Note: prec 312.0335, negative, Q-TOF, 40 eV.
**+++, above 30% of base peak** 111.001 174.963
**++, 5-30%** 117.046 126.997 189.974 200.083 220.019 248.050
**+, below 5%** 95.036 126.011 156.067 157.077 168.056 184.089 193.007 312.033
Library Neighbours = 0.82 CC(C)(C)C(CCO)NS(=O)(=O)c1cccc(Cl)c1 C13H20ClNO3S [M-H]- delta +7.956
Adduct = [M-H]-
Formula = C11H12ClN5O2S
Smiles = O=S(=O)(c1cccc(Cl)c1)N1CCC(c2nn[nH]n2)C1
